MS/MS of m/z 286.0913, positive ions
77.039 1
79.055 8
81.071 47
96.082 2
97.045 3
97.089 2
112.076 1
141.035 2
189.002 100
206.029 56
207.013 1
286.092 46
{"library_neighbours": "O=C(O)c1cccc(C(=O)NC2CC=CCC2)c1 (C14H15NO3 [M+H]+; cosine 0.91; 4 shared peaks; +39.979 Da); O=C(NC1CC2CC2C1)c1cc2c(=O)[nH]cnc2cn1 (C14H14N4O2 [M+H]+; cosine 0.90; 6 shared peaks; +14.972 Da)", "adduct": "[M+H]+", "neutral_mass": "285.0835", "candidate_formulas": "C13H16FNO3S (+1.9 ppm), C12H15NO7 (-2.9 ppm), C8H11F4N5O2 (-3.0 ppm), C10H20FNO3S2 (-10.0 ppm); 28 CHNOPSFCl formulas within 10 ppm", "formula": "C13H16FNO3S", "fragments": "206.029 C7H9FNO3S+; 189.002 C7H6FO3S+; 81.071 C6H9+", "name": "7-(3-fluoro-2-methoxybenzenesulfonyl)-7-azabicyclo[2.2.1]heptane", "smiles": "COc1c(F)cccc1S(=O)(=O)N1C2CCC1CC2", "instrument": "Bruker timsTOF Pro 2", "collision_energy": "20 eV", "ccs": "152.2"}
